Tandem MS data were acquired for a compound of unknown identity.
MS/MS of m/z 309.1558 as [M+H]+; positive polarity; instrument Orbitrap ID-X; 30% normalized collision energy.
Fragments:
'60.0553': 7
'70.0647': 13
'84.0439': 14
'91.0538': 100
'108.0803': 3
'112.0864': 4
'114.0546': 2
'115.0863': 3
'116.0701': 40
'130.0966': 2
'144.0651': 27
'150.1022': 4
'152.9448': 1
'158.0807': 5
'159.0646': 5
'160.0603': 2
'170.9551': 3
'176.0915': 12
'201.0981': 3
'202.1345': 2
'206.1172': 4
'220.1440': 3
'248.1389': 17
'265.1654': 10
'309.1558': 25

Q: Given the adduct [M+H]+, what is the neutral mass? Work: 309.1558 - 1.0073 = 308.1485 Da.
5 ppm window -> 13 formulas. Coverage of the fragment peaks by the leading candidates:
C14H20N4O4 +0.2 ppm, 98%
C12H22F2N4OS +0.9 ppm, 67%
C11H21FN4O5 -3.5 ppm, 51%
Second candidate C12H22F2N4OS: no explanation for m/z 248.1389. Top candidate C14H20N4O4: C13H18N3O2+.
Since C14H20N4O4 explains more fragment intensity than any rival, it was chosen (+0.2 ppm, RDBE 7).
Key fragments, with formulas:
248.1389 C13H18N3O2+, loss of CH3NO2
144.0651 C6H10NO3+, loss of C8H11N3O
116.0701 C5H10NO2+, loss of C9H11N3O2
91.0538 C7H7+, loss of C7H14N4O4; benzyl/tropylium
84.0439 C4H6NO+, loss of C10H15N3O3
Matched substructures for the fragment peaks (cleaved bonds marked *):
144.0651 *CCCC(NC(*)=O)C(=O)O
116.0701 *CCCC(N*)C(=O)O
91.0538 *Cc1ccccc1
What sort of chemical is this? Benzene and substituted derivatives / Benzyloxycarbonyls
Verdict: NC(N)=NCCCC(NC(=O)OCc1ccccc1)C(=O)O (formula C14H20N4O4).
